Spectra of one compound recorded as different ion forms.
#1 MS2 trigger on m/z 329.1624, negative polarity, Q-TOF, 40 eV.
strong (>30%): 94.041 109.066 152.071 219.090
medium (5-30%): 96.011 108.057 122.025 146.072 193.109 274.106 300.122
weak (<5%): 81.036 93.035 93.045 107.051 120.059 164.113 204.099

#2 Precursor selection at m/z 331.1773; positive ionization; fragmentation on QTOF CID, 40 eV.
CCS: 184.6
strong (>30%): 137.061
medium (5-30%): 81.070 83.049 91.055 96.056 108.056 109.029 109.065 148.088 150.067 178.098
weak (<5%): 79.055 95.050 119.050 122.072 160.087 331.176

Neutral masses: 330.1697 from 329.1624 as [M-H]-, 330.1700 from 331.1773 as [M+H]+.
Molecular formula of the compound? C17H22N4O3. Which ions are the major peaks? from the [M-H]- precursor, 219.090 C10H11N4O2-, 193.109 C9H13N4O-, 152.071 C8H10NO2-, 109.066 C7H9O-, 94.041 C4H4N3-. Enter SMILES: n1cnccc1NC1COCCC1NC(=O)c1ccoc1CCC.
